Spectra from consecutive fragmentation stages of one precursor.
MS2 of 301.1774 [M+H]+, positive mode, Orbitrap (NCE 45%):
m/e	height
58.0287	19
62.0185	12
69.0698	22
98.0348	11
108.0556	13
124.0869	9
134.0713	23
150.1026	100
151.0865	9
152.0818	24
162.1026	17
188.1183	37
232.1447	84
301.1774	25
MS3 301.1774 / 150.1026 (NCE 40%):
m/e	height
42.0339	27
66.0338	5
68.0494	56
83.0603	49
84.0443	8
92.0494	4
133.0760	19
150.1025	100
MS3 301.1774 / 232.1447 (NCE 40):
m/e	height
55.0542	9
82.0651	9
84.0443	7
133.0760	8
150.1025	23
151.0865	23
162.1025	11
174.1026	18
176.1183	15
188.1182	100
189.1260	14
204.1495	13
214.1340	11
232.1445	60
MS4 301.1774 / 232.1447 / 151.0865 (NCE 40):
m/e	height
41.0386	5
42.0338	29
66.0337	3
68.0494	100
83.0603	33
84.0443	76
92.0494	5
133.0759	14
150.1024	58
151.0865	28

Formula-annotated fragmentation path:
C15H21N6O+, minus C7H9N3O gives C8H12N3+
C15H21N6O+, minus C2H3N3 gives C13H18N3O+
Formula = C15H20N6O
Smiles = c1(C2CC2)nc(C)cc(NCC2CCC(c3ncn[nH]3)O2)n1
